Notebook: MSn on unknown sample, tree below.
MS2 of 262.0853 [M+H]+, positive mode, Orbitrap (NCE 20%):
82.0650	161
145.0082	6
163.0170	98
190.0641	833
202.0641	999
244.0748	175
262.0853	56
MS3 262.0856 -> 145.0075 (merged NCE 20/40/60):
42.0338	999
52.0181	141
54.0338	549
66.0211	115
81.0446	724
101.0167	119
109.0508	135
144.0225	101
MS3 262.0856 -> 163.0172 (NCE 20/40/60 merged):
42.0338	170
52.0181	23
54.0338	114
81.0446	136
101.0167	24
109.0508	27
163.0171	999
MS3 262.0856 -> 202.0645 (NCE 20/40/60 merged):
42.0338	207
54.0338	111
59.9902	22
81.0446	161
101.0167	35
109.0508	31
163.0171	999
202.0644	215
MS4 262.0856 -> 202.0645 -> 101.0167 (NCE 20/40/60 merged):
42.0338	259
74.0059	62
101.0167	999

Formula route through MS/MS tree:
C9H16N3O4S+ -(C5H11NO2)-> C4H5N2O2S+
C9H16N3O4S+ -(C2H4O2)-> C7H12N3O2S+ -(C4H7NO2)-> C3H5N2S+
{"formula": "C9H15N3O4S", "smiles": "CCN(CCC(=O)O)S(=O)(=O)c1cn(C)cn1"}
